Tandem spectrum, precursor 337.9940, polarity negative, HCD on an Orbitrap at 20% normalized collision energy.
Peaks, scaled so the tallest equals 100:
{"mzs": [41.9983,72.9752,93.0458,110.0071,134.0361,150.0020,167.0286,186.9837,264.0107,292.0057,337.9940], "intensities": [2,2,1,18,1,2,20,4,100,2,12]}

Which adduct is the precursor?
[M-H]-
What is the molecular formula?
C14H11Cl2N3OS
Tentative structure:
O=C(CSc1ccccn1)NN=Cc1ccc(Cl)c(Cl)c1
